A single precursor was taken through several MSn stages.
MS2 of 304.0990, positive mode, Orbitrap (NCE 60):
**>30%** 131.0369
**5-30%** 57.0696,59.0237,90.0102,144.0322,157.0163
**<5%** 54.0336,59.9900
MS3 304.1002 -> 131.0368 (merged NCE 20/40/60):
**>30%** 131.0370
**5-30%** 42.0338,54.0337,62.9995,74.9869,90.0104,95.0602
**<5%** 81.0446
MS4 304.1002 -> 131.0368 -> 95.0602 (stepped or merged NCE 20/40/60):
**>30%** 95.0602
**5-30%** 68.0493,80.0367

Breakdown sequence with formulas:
C11H19ClN5OS+ -(C6H11N3OS)-> C5H8ClN2+ -(ClH)-> C5H7N2+
adduct	[M+H]+
formula	C11H18ClN5OS
smiles	CCCCNC(=S)NNC(=O)c1c(Cl)c(C)nn1C
